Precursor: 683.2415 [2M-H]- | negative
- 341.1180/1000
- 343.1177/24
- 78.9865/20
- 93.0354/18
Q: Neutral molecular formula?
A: C15H22N2O5S
Q: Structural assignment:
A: CC1CN(CCOc2cccc(C(=O)O)c2)CCN1S(C)(=O)=O
Q: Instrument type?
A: Bruker timsTOF Pro 2
Q: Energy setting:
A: stepped 20/40/60 eV
Q: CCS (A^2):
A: 250.4
